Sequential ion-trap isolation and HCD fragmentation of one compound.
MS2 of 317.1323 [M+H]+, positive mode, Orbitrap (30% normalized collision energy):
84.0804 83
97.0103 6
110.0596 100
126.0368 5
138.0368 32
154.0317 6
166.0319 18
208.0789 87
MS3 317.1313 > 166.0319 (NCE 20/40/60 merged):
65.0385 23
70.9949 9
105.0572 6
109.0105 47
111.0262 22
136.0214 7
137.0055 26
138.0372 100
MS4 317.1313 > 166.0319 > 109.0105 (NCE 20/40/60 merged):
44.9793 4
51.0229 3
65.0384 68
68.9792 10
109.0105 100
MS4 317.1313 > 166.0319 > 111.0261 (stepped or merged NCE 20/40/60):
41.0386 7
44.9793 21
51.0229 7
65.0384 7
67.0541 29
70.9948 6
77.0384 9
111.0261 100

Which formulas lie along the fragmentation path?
C17H21N2O2S+ -(C9H13NO)-> C8H8NOS+ -(C2H3NO)-> C6H5S+
C17H21N2O2S+ -(C9H13NO)-> C8H8NOS+ -(C2HNO)-> C6H7S+
Formula: C17H20N2O2S
Smiles: s1cccc1CC(=O)N1CCC(Oc2cccc(C)n2)CC1
